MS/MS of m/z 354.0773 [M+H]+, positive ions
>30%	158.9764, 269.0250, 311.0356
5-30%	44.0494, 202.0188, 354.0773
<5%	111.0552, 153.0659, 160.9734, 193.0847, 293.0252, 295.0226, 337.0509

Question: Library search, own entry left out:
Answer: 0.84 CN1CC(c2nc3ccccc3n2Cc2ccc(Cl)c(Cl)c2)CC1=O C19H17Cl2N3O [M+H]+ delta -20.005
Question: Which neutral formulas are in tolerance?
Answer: C8H16F4N5O2PS (+0.5 ppm), C12H20NO7PS (+0.6 ppm), C16H17Cl2N3O2 (+0.7 ppm), C16H13F2NO6 (-3.0 ppm); 58 CHNOPSFCl formulas within 5 ppm
Question: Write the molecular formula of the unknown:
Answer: C16H17Cl2N3O2
Question: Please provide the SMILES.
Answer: CC(N)CC(=O)Nc1ccc(=O)n(Cc2ccc(Cl)c(Cl)c2)c1
Question: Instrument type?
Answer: Orbitrap ID-X
Question: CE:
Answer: NCE 20
